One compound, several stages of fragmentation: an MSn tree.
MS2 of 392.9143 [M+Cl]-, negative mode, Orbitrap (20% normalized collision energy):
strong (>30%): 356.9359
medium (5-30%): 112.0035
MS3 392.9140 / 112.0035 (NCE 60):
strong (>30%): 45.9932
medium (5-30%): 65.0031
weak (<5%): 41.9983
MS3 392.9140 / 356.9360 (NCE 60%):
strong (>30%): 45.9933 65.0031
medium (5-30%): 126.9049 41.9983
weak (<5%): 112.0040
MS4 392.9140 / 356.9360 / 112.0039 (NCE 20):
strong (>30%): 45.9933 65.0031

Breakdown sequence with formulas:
C11H7ClIN2O4-, minus C7H5ClINO gives C4H2NO3-
C11H7ClIN2O4-, minus ClH gives C11H6IN2O4-, minus C7H4INO gives C4H2NO3-
formula: C11H7IN2O4
smiles: O=C(Nc1ccc(I)cc1)c1ccc([N+](=O)[O-])o1
